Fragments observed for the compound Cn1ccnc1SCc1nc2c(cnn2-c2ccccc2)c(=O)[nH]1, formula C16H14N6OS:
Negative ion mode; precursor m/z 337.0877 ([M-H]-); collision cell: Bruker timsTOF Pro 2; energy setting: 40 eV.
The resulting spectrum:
134.0364 3
141.0458 2
184.0520 49
189.0670 4
223.0628 6
224.0707 100
255.0348 7
CCS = 176.8
